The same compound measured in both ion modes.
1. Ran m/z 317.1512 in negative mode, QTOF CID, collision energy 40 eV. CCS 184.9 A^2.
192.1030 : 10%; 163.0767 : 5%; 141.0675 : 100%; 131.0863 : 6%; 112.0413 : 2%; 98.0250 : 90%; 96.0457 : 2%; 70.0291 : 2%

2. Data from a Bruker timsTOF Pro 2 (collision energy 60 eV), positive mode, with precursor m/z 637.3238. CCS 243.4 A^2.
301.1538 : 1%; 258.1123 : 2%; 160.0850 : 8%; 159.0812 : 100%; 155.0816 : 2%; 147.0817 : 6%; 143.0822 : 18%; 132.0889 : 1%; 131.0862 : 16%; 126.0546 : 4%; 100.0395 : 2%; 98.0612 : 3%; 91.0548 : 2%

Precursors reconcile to 318.1585 from 317.1512 as [M-H]-; 318.1583 from 637.3238 as [2M+H]+.
Molecular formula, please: C17H22N2O4
What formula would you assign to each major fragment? from the [2M+H]+ precursor, 159.0812 C11H11O+, 147.0817 C10H11O+, 143.0822 C6H11N2O2+, 131.0862 C10H11+, 126.0546 C6H8NO2+
SMILES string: Cc1cccc(CC(CNC(=O)C2CC(=O)N(C)C2)C(=O)O)c1
Compound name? 3-[(1-methyl-5-oxopyrrolidin-3-yl)formamido]-2-[(3-methylphenyl)methyl]propanoic acid
